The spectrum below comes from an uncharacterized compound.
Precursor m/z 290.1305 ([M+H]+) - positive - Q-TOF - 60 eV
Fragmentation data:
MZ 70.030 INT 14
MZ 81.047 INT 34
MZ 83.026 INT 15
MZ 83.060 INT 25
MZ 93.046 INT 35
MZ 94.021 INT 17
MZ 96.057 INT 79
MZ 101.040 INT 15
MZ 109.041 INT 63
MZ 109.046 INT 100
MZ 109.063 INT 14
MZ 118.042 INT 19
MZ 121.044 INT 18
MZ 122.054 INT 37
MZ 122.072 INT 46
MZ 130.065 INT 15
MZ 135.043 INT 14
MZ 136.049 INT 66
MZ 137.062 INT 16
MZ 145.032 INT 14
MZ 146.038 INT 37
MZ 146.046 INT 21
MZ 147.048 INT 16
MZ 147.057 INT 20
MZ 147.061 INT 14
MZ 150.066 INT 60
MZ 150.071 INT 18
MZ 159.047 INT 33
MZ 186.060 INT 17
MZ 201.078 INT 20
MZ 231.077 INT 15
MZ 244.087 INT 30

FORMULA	C15H16FN3O2
SMILES	COc1ccnc(N2CCOC(c3ccc(F)cc3)C2)n1
